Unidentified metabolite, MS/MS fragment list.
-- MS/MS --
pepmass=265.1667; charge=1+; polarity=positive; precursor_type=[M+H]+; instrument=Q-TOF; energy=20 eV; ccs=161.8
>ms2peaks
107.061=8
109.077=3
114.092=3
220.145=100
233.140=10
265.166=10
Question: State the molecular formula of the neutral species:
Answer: C13H20N4O2
Question: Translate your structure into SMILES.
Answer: COCC1(C(N)=O)CCCN1Cc1cnc(C)nc1
